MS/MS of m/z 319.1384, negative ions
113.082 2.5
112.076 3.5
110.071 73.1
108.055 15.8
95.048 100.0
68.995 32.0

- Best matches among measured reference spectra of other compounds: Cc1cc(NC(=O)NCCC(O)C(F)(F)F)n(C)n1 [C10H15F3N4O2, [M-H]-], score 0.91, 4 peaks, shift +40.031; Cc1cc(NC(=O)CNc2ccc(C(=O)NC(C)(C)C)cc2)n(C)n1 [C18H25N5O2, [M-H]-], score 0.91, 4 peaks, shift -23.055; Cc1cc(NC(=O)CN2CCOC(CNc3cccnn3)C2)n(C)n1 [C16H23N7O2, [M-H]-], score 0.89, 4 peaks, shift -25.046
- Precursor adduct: [M-H]-
- Neutral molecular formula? C13H19F3N4O2
- Parent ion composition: C13H18F3N4O2-
- Which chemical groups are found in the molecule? alcohol; urea; pyrazole; trifluoromethyl
- Annotated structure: OC1(C(F)(F)F)CCCN(C(=O)Nc2cc(C)nn2C)CC1
- Identified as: N-(1,3-dimethyl-1H-pyrazol-5-yl)-4-hydroxy-4-(trifluoromethyl)azepane-1-carboxamide
- Instrument: Bruker timsTOF Pro 2
- Collision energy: 60 eV
- Collision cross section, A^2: 188.2
